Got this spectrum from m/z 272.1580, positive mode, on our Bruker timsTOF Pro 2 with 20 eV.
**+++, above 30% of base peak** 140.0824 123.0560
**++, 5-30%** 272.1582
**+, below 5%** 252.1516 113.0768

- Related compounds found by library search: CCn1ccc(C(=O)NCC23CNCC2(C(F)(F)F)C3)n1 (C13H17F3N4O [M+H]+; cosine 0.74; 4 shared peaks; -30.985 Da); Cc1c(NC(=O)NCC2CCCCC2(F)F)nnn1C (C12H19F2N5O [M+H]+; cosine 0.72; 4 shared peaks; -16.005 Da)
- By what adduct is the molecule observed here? [M+H]+
- Formula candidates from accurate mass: C15H23ClFN (+1.5 ppm), C11H24F2NO2P (-2.0 ppm), C12H24ClF2NO (-2.7 ppm), C13H19F2N3O (+4.1 ppm); 12 CHNOPSFCl formulas within 10 ppm
- Neutral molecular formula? C13H19F2N3O
- MS2 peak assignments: 140.0824 C6H10N3O+; 123.0560 C6H7N2O+; 113.0768 C7H10F+
- Proposed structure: CCn1cnc(C(=O)NC2(C)CCC(F)(F)CC2)c1
